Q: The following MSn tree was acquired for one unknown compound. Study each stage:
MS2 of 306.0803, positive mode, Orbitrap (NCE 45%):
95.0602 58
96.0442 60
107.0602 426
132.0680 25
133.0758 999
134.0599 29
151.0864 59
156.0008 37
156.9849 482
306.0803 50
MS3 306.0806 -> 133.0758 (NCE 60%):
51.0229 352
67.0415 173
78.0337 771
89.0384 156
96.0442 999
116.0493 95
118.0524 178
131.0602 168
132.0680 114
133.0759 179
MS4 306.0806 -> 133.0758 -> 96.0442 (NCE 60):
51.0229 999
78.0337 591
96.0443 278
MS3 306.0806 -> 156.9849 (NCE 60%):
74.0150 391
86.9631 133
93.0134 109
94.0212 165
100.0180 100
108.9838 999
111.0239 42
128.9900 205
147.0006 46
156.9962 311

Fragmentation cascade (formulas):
C15H14ClFN3O+ -(C7H5ClFNO)-> C8H9N2+
C15H14ClFN3O+ -(C8H11N3)-> C7H3ClFO+
In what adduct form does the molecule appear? [M+H]+
So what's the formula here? C15H13ClFN3O
Compound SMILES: O=C(NC1CN(c2ccccn2)C1)c1ccc(F)cc1Cl
Which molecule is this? 2-chloro-4-fluoro-N-[1-(pyridin-2-yl)azetidin-3-yl]benzamide
